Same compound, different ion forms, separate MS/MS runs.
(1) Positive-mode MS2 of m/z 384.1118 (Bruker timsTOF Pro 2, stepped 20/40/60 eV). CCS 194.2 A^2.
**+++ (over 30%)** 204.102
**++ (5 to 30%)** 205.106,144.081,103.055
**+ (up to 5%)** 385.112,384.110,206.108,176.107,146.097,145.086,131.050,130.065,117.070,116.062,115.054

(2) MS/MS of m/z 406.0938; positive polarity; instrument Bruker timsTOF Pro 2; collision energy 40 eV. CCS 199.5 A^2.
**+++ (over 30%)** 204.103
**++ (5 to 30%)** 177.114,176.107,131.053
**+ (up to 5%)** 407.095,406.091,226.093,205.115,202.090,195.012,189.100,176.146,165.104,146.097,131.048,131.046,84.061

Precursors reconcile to 383.1045 from 384.1118 as [M+H]+; 383.1046 from 406.0938 as [M+Na]+.
FORMULA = C20H18ClN3O3
FRAGMENTS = from the [M+Na]+ precursor, 204.103 C12H14NO2+, 176.107 C11H14NO+, 131.048 C9H7O+
SMILES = n1nc(CN2Cc3ccccc3C(C(=O)OC)C2)oc1-c1ccc(Cl)cc1
NAME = methyl 2-{[5-(4-chlorophenyl)-1,3,4-oxadiazol-2-yl]methyl}-1,2,3,4-tetrahydroisoquinoline-4-carboxylate
